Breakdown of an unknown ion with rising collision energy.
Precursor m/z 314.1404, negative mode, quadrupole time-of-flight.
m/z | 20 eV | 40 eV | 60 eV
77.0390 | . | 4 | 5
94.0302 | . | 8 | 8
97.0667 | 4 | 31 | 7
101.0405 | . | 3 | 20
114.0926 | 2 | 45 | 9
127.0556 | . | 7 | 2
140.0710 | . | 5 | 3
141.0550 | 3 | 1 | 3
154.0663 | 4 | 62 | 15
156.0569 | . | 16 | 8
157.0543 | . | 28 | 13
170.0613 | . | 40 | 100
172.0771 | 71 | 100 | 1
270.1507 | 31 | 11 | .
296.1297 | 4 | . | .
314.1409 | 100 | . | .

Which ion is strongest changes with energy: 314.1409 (C18H20NO4-) at the low end, 170.0613 (C11H8NO-) at the high end.
1. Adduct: [M-H]-
2. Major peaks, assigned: 270.1507 C17H20NO2-; 172.0771 C11H10NO-; 170.0613 C11H8NO-; 156.0569 C11H8O-; 154.0663 C11H8N-; 114.0926 C6H12NO-; 97.0667 C6H9O-
3. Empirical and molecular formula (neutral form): C18H21NO4
4. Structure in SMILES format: CC(C)(CC(=O)O)CC(=O)NC(c1ccccc1)c1ccco1
